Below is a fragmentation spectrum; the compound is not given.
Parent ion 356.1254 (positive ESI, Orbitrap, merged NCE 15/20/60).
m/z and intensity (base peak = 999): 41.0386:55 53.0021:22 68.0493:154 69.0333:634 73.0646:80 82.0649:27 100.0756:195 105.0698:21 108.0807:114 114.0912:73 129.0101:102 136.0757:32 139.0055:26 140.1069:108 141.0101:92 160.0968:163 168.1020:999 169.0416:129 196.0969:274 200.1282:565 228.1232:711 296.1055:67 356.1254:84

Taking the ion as [M+H]+, the neutral mass is 356.1254 - 1.0073 = 355.1181 Da.
Taking C17H22ClNO5 from the 39 candidates at 5 ppm (-1.5 ppm error, RDBE 7).
Main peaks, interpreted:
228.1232 C11H18NO4+, loss of C6H5ClO
200.1282 C10H18NO3+, loss of C7H5ClO2
196.0969 C10H14NO3+, loss of C7H9ClO2
168.1020 C9H14NO2+, loss of C8H9ClO3
69.0333 C4H5O+, loss of C13H18ClNO4
The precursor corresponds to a C17H22ClNO5 species with structure COC(=O)C1CC(OC)CN1C(=O)C(C)(C)Oc1ccc(Cl)cc1.
